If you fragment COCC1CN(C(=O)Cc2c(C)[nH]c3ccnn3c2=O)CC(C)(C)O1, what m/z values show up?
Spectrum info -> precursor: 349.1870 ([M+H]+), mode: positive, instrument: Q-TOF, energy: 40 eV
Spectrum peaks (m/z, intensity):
# Product m/z,I(rel) %
128.108,2
134.061,6
160.135,7
162.067,100
190.062,3
Ion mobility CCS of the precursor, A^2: 182.9
